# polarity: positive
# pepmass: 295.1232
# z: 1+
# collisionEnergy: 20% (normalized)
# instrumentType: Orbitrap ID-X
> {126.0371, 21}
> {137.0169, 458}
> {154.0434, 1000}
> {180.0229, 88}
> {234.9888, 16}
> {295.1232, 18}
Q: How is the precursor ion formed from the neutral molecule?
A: [M+H]+
Q: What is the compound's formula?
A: C13H18N4O2S
Q: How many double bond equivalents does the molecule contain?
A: 7
Q: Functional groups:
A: alcohol; urea; imidazole; thiazole
Q: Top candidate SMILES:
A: O=C(NCc1cn2ccsc2n1)NC1CCC(O)CC1
